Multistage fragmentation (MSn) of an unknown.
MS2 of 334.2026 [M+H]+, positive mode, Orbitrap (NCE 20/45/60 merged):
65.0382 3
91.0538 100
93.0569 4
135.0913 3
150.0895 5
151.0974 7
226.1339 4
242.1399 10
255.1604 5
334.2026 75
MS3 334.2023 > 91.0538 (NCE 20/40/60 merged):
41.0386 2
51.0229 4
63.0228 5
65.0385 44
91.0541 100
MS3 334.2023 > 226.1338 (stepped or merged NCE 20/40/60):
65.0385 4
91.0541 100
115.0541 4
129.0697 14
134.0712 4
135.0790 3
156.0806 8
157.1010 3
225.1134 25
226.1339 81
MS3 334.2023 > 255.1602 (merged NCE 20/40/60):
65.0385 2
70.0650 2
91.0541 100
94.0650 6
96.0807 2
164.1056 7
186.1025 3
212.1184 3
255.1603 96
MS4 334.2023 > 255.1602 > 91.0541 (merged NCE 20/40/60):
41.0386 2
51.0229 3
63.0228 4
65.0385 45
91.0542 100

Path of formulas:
C20H24N5+ -(C13H17N5)-> C7H7+
C20H24N5+ -(C6H8N2)-> C14H16N3+
C20H24N5+ -(C5H5N)-> C15H19N4+ -(C8H12N4)-> C7H7+
Anyone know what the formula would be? C20H23N5. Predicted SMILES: c1ccc(Cn2cnnc2C2CCCN(Cc3ccccn3)C2)cc1.
